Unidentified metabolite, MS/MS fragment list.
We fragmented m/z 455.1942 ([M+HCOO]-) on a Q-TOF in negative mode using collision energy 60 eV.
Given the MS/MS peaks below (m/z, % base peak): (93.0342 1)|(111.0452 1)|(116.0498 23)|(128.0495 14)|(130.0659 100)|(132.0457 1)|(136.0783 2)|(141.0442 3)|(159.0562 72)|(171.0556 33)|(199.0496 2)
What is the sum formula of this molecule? C22H26N4O4
Write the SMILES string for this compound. Cc1ccc(C(CNC(=O)Cn2cc(C(N)=O)c3ccccc32)N2CCOCC2)o1
